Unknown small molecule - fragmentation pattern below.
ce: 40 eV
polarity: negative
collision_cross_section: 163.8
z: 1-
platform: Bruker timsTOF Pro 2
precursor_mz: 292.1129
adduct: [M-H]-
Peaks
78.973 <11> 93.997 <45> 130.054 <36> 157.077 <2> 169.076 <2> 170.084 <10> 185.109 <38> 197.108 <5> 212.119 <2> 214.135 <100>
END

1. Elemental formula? C14H19N3O2S
2. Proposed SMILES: CS(=O)(=O)N1CCC(Cc2nc3ccccc3[nH]2)CC1
